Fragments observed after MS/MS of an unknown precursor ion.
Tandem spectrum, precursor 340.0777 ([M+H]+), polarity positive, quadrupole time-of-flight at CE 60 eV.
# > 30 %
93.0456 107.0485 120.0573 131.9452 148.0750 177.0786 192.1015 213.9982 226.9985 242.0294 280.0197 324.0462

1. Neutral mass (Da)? 339.0695
2. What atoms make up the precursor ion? C13H19BrN5O+
3. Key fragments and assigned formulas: 324.0462 C12H15BrN5O+, 280.0197 C10H11BrN5+, 213.9982 C7H9BrN3+
4. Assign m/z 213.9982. C7H9BrN3+
5. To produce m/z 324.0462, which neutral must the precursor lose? CH4
6. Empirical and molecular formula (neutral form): C13H18BrN5O
7. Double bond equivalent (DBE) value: 7
8. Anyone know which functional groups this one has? alcohol, pyrazole, pyrimidine, aryl bromide
9. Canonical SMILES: Cc1nc(C(C)C)nc(Nc2cnn(CCO)c2)c1Br
